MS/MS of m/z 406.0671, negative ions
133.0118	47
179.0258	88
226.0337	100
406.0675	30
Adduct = [M-H]-
Formula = C21H14FN3O3S
Fragments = 226.0337 C13H8NOS-, 179.0258 C8H4FN2O2-
Name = N-(3-carbamoyl-4-fluorophenyl)-2-(furan-2-yl)-4-phenyl-1,3-thiazole-5-carboxamide
Smiles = NC(=O)c1cc(NC(=O)c2sc(-c3ccco3)nc2-c2ccccc2)ccc1F
Instrument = Bruker timsTOF Pro 2
Collision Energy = 20 eV
Ccs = 200.9
